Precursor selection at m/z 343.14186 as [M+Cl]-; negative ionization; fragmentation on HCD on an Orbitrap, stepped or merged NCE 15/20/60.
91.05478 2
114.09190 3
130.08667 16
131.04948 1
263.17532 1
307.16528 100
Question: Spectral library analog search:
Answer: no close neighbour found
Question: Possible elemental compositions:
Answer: C9H21FN8O3 (+1.3 ppm), C16H27ClF2O (+2.0 ppm), C15H27F2O2P (+2.5 ppm), C16H24N2O4 (-3.7 ppm); 10 CHNOPSFCl formulas within 5 ppm
Question: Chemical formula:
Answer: C16H24N2O4
Question: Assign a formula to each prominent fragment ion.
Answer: 307.16528 C16H23N2O4-; 130.08667 C6H12NO2-
Question: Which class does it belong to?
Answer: Hybrid peptides
Question: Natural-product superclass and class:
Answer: Amino acids and Peptides / Small peptides / Dipeptides
Question: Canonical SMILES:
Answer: CC(C)CC(NC(=O)C(O)C(N)Cc1ccccc1)C(=O)O
Question: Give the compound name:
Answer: Bestatin
Question: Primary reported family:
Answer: Streptomycetaceae
